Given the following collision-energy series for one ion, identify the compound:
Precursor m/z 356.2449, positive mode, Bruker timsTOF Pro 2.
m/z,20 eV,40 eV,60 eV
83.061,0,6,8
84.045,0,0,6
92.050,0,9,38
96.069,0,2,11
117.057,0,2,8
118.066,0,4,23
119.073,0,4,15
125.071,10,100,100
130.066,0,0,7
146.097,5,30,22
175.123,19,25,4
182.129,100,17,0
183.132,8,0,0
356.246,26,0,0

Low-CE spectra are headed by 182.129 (C9H16N3O+); high-CE spectra are headed by 125.071 (C6H9N2O+).
What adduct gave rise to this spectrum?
[M+H]+
Predicted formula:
C20H29N5O
Annotated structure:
CN1CCOC(CNC(c2cccnc2)C2CCC2)C1c1cncn1C
